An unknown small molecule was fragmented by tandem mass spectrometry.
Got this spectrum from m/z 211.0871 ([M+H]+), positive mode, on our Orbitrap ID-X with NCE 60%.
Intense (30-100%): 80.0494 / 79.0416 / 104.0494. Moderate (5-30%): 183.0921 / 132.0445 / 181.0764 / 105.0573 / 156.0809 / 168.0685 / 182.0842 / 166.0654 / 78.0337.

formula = C13H10N2O
smiles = O=C(C=Cc1cccnc1)c1ccncc1
